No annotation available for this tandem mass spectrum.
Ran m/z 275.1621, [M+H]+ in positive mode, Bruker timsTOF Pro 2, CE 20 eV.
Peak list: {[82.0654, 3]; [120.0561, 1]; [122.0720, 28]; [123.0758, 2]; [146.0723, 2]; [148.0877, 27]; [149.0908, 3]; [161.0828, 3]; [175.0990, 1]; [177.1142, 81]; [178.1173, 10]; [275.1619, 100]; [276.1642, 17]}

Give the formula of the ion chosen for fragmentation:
C13H19N6O+
Formula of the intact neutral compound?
C13H18N6O
What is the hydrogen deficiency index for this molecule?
8
Proposed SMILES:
CCc1nc(CN2CCN(c3ccncn3)CC2)no1
